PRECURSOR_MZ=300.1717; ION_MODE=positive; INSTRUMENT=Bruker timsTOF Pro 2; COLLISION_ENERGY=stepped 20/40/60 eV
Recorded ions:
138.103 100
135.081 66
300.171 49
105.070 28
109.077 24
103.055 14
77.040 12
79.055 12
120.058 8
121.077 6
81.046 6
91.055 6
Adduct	[M+H]+
Formula	C17H21N3O2
Groups	amide, methoxy, benzene ring, pyrrolidine, pyrazole
Smiles	COc1cccc(C(C)C(=O)N2CCC(c3ccn[nH]3)C2)c1
